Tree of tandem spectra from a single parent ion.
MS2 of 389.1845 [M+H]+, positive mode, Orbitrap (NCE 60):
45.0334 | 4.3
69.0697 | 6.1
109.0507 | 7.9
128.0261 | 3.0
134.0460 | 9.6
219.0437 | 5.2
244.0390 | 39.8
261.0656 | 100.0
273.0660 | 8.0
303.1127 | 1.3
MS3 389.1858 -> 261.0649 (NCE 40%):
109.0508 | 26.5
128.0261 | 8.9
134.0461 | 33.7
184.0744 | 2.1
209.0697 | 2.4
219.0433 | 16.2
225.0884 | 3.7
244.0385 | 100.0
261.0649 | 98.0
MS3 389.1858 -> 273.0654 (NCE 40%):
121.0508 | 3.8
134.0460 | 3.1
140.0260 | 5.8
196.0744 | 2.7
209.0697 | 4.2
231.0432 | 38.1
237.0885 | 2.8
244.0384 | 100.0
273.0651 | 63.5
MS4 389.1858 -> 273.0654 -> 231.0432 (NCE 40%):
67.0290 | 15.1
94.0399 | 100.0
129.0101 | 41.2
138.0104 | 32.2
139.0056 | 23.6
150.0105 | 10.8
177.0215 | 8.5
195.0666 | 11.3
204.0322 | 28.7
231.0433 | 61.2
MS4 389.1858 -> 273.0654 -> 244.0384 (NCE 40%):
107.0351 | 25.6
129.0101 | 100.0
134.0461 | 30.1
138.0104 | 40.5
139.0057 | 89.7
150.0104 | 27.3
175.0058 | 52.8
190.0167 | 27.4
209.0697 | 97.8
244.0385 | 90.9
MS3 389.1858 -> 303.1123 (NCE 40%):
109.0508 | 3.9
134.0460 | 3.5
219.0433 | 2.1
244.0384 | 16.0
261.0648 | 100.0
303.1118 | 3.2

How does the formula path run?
C19H26ClN6O+ -(C8H16O)-> C11H10ClN6+
C19H26ClN6O+ -(C7H16O)-> C12H10ClN6+ -(CH2N2)-> C11H8ClN4+
C19H26ClN6O+ -(C7H16O)-> C12H10ClN6+ -(CH3N)-> C11H7ClN5+
C19H26ClN6O+ -(C5H10O)-> C14H16ClN6+
Question: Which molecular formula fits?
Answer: C19H25ClN6O
Question: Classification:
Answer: Organoheterocyclic compounds > Imidazopyrimidines > Purines and purine derivatives
Question: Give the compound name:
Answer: purvalanol A
Question: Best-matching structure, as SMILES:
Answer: CC(C)C(CO)Nc1nc(Nc2cccc(Cl)c2)c2ncn(C(C)C)c2n1
